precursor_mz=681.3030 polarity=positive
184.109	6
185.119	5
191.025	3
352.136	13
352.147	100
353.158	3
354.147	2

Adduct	[2M+Na]+
Neutral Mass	329.1562
Formula	C18H23N3OS
Smiles	Cc1csc(C(C)NC(=O)N(C)CC2(c3ccccc3)CC2)n1
Name	3-methyl-1-[1-(4-methyl-1,3-thiazol-2-yl)ethyl]-3-[(1-phenylcyclopropyl)methyl]urea
Instrument	Bruker timsTOF Pro 2
Collision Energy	60 eV
Ccs	254.6
